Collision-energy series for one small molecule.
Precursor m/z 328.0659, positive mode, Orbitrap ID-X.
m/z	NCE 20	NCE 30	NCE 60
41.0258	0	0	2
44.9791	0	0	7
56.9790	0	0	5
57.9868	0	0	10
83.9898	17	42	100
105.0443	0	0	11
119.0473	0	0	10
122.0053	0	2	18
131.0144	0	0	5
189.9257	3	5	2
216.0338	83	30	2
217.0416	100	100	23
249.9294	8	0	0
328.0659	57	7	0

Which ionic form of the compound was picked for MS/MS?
[M+H]+
Label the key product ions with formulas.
217.0416 C9H7N5S+; 216.0338 C9H6N5S+
Formula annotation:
C15H10FN5OS
Which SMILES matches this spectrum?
Fc1ccc(OCc2nnc3sc(-c4cccnc4)nn23)cc1
